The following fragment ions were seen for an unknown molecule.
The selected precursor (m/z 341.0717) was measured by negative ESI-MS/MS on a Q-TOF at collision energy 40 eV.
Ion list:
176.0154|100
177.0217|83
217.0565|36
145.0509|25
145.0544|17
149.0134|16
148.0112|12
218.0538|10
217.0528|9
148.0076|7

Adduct [M-H]- -> M = 341.0717 + 1.0073 = 342.0790 Da
Of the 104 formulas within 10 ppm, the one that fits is C16H14N4O3S (+0.9 ppm, RDBE 12).
Peak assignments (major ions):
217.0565 C10H9N4S-, loss of C6H4O3
145.0509 C7H5N4-, loss of C9H8O3S
Fragment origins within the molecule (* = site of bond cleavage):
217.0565 *Sc1nnc(-c2ccncc2)n1CC=C
145.0509 *c1nnc(-c2ccncc2)n1*
Note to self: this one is c1cnccc1-c1nnc(SCc2cc(=O)c(O)co2)n1CC=C, C16H14N4O3S.
